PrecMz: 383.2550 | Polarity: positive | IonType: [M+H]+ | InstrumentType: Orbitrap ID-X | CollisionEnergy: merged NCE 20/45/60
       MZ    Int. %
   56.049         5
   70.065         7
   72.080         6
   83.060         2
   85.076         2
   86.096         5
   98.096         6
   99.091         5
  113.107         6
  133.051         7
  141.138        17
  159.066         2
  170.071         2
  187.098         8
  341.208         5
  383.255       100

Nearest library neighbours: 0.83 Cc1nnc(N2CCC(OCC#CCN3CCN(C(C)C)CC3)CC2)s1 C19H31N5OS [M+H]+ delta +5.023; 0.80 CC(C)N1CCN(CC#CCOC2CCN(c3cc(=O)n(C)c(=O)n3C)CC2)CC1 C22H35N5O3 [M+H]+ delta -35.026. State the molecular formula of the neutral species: C21H30N6O. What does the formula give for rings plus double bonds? 10. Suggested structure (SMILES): CC(C)N1CCN(CC#CCOC2CCN(c3nccnc3C#N)CC2)CC1.
